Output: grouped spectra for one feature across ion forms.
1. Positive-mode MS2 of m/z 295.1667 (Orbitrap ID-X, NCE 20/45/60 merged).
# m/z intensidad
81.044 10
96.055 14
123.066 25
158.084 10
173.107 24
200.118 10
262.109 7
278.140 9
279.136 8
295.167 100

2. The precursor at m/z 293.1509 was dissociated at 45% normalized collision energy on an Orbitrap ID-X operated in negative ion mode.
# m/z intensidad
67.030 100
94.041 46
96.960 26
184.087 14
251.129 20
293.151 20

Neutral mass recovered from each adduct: 294.1594 from 295.1667 as [M+H]+, 294.1582 from 293.1509 as [M-H]-.
1. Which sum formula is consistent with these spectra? C16H18N6
2. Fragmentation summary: from the [M+H]+ precursor, 200.118 C12H14N3+, 173.107 C11H13N2+, 123.066 C5H7N4+, 96.055 C4H6N3+, 81.044 C4H5N2+
3. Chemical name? N-[(4-aminopyrimidin-2-yl)methyl]-6-(propan-2-yl)quinazolin-4-amine
4. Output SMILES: CC(C)c1ccc2ncnc(NCc3nccc(N)n3)c2c1
